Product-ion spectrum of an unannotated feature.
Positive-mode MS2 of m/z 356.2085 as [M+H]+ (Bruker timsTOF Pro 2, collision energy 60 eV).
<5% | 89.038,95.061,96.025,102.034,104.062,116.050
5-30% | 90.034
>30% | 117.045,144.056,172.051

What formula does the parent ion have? C19H26N5O2+. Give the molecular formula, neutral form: C19H25N5O2. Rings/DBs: 10. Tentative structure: CC1CN(C2CCN(C(=O)c3ccc(-c4ncn[nH]4)cc3)CC2)CCO1. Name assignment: 2-methyl-4-{1-[4-(1H-1,2,4-triazol-5-yl)benzoyl]piperidin-4-yl}morpholine.
